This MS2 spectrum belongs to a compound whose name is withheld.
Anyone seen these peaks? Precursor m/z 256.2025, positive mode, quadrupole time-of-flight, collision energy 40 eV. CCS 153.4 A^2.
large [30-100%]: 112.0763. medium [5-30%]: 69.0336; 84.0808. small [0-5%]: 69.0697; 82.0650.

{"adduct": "[M+H]+", "formula": "C13H25N3O2", "smiles": "CN(C)CC1CN(CCN2CCCC2=O)CCO1", "name": "1-(2-{2-[(dimethylamino)methyl]morpholin-4-yl}ethyl)pyrrolidin-2-one"}
